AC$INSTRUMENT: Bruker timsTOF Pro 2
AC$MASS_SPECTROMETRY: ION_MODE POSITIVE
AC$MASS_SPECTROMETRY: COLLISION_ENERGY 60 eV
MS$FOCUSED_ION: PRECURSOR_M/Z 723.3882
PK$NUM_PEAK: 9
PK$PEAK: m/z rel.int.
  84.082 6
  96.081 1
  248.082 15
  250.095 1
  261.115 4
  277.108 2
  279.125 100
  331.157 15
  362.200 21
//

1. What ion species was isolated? [2M+H]+
2. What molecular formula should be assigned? C21H23N5O
3. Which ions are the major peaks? 362.200 C21H24N5O+; 331.157 C20H19N4O+; 279.125 C16H15N4O+
4. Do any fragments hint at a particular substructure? 84.082 = tetrahydropyridinium (piperidine type)
5. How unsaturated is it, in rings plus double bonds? 13
6. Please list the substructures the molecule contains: amide; secondary amine; benzene ring; piperidine
7. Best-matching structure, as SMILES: CN(C(=O)c1nc(-c2ccccc2)n(-c2ccccc2)n1)C1CCNCC1
